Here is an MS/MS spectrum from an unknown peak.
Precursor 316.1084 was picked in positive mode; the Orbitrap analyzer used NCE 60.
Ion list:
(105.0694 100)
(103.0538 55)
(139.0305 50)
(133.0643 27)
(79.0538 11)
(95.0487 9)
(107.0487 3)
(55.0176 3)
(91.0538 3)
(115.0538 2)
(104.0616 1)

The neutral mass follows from [M+H]+ as 316.1084 - 1.0073 = 315.1011 Da.
Mass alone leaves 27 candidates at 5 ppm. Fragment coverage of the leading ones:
C11H15ClFN7O +0.2 ppm, 100%
C10H15FN7O2P +0.7 ppm, 100%
C9H11F2N9O2 +2.4 ppm, 100%
C17H18NO3P -4.1 ppm, 100%
C18H18ClNO2 -4.7 ppm, 100%
Fragment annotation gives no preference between C18H18ClNO2 and C9H11F2N9O2; C18H18ClNO2 is the formula (-4.7 ppm, RDBE 10).
Fragment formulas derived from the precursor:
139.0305 C8H8Cl+, loss of C10H11NO2
133.0643 C9H9O+, loss of C9H10ClNO
107.0487 C7H7O+, loss of C11H12ClNO
105.0694 C8H9+, loss of C10H10ClNO2
103.0538 C8H7+, loss of C10H12ClNO2
95.0487 C6H7O+, loss of C12H12ClNO
79.0538 C6H7+, loss of C12H12ClNO2
55.0176 C3H3O+, loss of C15H16ClNO
Substructure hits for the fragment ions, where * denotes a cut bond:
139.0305 *CCc1cccc(Cl)c1
133.0643 *C1COc2ccccc2C1
105.0694 *CCc1cccc(*)c1
103.0538 *CCc1cccc(*)c1
Note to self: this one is O=C(NCCc1cccc(Cl)c1)C1COc2ccccc2C1, C18H18ClNO2.
